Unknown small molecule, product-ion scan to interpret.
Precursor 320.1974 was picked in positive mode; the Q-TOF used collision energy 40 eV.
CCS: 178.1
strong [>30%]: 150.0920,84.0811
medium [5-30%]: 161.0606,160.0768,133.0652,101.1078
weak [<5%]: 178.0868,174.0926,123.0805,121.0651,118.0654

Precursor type [M+H]+; M(neutral) = 320.1974 - 1.0073 = 319.1901 Da.
Entry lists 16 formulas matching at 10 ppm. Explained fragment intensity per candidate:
C10H25N9OS -0.5 ppm, 87%
C17H25N3O3 +1.7 ppm, 100%
C15H22FN7 -6.1 ppm, 81%
C10H22FN9O2 +6.5 ppm, 78%
C12H23F2N7O -9.7 ppm, 79%
Most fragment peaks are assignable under C17H25N3O3, so it is kept (+1.7 ppm, RDBE 7).
Breaking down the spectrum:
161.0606 C10H9O2+, loss of C7H17N3O
160.0768 C10H10NO+, loss of C7H16N2O2
150.0920 C9H12NO+, loss of C8H14N2O2
101.1078 C5H13N2+, loss of C12H13NO3
84.0811 C5H10N+, loss of C12H16N2O3; tetrahydropyridinium (piperidine type)
Fragment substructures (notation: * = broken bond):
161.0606 *C(=O)C(*)Cc1cccc(OC)c1
160.0768 *c1cccc(CC(*)NC(C)=O)c1
150.0920 *NC(*)Cc1cccc(OC)c1
101.1078 *N1CCCC(N)C1
Solution: N-[1-(3-aminopiperidin-1-yl)-3-(3-methoxyphenyl)-1-oxopropan-2-yl]acetamide (C17H25N3O3), SMILES COc1cccc(CC(NC(C)=O)C(=O)N2CCCC(N)C2)c1.
